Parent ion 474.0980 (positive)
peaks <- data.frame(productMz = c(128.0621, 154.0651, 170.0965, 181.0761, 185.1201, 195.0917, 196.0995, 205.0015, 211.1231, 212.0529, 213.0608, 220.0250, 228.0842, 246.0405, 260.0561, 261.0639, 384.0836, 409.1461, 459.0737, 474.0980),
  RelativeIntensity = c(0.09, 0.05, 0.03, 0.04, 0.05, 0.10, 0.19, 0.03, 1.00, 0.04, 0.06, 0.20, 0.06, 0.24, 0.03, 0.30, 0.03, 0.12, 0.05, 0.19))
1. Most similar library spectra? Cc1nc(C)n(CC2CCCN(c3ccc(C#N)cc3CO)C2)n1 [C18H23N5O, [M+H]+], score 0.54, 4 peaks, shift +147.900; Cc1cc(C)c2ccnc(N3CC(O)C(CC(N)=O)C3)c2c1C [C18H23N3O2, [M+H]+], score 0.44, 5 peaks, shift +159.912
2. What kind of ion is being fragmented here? [M+H]+
3. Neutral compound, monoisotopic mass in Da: 473.0902
4. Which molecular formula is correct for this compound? C22H23N3O3S3
5. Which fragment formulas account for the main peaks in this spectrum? 459.0737 C21H21N3O3S3+, 246.0405 C13H12NS2+, 128.0621 C10H8+
6. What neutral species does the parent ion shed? CH3 (a methyl radical) to 459.0737
7. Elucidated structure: CC(=O)NS(=O)(=O)c1ccc(N=c2ssc3c2-c2cc(C)ccc2N(C)C3(C)C)cc1
8. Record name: N-[4-[(4,4,5,8-tetramethyldithiolo[3,4-c]quinolin-1-ylidene)amino]phenyl]sulfonylacetamide
9. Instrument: Orbitrap ID-X, MSn scans merged into one pseudo-MS2
10. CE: merged NCE 20/30/40/60
